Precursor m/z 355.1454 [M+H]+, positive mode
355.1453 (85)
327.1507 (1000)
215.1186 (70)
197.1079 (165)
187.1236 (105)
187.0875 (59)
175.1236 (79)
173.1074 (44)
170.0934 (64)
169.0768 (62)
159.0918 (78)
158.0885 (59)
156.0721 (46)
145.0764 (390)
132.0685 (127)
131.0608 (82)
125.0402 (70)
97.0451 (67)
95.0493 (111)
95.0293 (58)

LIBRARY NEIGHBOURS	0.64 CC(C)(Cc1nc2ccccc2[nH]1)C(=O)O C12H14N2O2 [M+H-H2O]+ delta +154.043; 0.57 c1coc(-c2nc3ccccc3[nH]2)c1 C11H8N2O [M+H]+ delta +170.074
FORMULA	C20H19FN2O3
PRECURSOR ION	C20H20FN2O3+
GROUPS	amide, lactam, benzene ring, aryl fluoride
SMILES	O=C(COc1ccccc1F)N1c2ccccc2NC(=O)C12CCCC2
INSTRUMENT	Bruker timsTOF Pro 2
COLLISION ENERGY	20/40/60 eV combined
CCS	180.2
